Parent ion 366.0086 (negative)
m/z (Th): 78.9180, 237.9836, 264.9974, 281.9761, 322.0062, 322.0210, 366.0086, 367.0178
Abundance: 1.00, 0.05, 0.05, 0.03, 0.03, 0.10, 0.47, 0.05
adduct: [M-H]-
formula: C14H14BrN3O4
fragments: 322.0210 C13H13BrN3O2-, 78.9180 Br-
diagnostic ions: 78.9180 = bromide
smiles: Brc1cc(C(=O)O)cc(C(=O)NC(C)(C)c2noc(C)n2)c1
instrument: Bruker timsTOF Pro 2
collision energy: stepped 20/40/60 eV
ccs: 196.5
